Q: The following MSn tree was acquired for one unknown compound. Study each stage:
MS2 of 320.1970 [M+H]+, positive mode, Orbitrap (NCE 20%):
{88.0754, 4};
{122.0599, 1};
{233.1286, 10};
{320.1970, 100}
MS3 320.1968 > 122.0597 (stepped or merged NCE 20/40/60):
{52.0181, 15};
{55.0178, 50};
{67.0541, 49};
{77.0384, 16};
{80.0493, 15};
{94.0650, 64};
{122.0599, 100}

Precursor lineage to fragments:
C17H26N3O3+ -(C10H18N2O2)-> C7H8NO+
{"formula": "C17H25N3O3", "smiles": "O=C(NCC1(N2CCOCC2)CCC1)c1noc2c1CCCC2"}
